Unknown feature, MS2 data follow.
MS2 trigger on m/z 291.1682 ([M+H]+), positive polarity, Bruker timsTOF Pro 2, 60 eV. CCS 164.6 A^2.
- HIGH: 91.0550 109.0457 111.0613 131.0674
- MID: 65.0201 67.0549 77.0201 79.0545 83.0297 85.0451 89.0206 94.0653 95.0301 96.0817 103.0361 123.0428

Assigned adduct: [M+H]+. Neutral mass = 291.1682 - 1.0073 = 290.1609 Da.
Taking C14H21F3N2O from the 15 candidates at 10 ppm (+1.1 ppm error, RDBE 4).
Going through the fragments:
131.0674 C7H9F2+, loss of C7H13FN2O
123.0428 C5H6F3+, loss of C9H16N2O
103.0361 C5H5F2+, loss of C9H17FN2O
96.0817 C6H10N+, loss of C8H12F3NO
79.0545 C6H7+, loss of C8H15F3N2O
77.0201 C3H3F2+, loss of C11H19FN2O
67.0549 C5H7+, loss of C9H15F3N2O
Annotated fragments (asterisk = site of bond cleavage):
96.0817 *C1CC2(C1)CC2N
79.0545 *C1CC2(C1)CC2*
Best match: N-{1-aminospiro[2.3]hexan-5-yl}-1-(trifluoromethyl)cyclohexane-1-carboxamide (C14H21F3N2O), SMILES NC1CC12CC(NC(=O)C1(C(F)(F)F)CCCCC1)C2
